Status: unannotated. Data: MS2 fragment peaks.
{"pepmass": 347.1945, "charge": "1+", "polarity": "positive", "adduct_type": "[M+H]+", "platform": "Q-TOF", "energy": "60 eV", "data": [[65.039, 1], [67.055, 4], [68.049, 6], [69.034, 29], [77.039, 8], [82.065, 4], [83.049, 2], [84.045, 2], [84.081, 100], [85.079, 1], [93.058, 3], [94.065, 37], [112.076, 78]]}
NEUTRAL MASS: 346.1868
PRECURSOR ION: C17H26F3N2O2+
FRAGMENTS: 112.076 C6H10NO+, 94.065 C6H8N+, 84.081 C5H10N+, 77.039 C6H5+, 69.034 C4H5O+
DIAGNOSTIC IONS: 84.081 = tetrahydropyridinium (piperidine type)
FORMULA: C17H25F3N2O2
RDBE: 5
GROUPS: amide, piperidine, trifluoromethyl
SMILES: O=C(C1CC1)N1CCC(C(=O)N(CC2CCC2)CC(F)(F)F)CC1
NAME: N-(cyclobutylmethyl)-1-cyclopropanecarbonyl-N-(2,2,2-trifluoroethyl)piperidine-4-carboxamide
